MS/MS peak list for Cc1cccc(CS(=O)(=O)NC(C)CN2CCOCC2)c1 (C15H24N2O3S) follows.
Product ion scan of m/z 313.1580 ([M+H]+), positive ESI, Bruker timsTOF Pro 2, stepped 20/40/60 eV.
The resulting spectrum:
77.039  116 C6H5+; 79.055  113 C6H7+; 100.077  20 C5H10NO+; 103.055  80 C8H7+; 105.071  999 C8H9+; 128.108  103 C7H14NO+; 143.119  22 C7H15N2O+; 162.128  37; 313.159  477 C15H25N2O3S+
Ion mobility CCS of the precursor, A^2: 167.4
